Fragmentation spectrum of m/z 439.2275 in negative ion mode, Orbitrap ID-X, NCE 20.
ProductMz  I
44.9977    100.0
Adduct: [M+HCOO]-
Neutral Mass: 394.2290
Candidate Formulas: C21H34N2O3S (+0.7 ppm), C15H35N6O2PS (+3.3 ppm), C19H39O4PS (-3.5 ppm); 27 CHNOPSFCl formulas within 5 ppm
Formula: C21H34N2O3S
Rdbe: 6
Groups: sulfone, urea, piperidine
Smiles: O=C(NCC12CC3CC(CC(C3)C1)C2)N1CCC2(CC1)CCS(=O)(=O)CC2
